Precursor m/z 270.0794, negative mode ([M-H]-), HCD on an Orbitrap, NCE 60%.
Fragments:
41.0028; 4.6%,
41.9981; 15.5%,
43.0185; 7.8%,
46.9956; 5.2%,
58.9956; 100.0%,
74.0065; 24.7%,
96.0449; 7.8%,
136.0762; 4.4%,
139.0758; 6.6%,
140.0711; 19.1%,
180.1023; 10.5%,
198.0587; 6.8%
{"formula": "C12H17NO4S", "smiles": "O=C(O)C1CC(NC(=O)C2CC3CCC2O3)CS1"}
